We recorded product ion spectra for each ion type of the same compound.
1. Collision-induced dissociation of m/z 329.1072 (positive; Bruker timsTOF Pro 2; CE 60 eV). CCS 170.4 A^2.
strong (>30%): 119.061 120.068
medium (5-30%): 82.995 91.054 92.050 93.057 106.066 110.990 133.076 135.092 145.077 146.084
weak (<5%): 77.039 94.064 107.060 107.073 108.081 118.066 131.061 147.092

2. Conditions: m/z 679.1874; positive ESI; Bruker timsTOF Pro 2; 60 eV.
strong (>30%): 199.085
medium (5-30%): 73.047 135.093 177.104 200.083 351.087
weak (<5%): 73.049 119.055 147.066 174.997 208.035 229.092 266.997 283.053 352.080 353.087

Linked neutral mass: 328.0999 from 329.1072 as [M+H]+, 328.0991 from 679.1874 as [2M+Na]+
- Formula: C16H16N4O2S
- Major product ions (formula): from the [2M+Na]+ precursor, 199.085 C10H12N2NaO+, 177.104 C10H13N2O+, 135.093 C8H11N2+
- Any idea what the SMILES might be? CC(=O)N(C)c1ccccc1NCc1noc(-c2ccsc2)n1
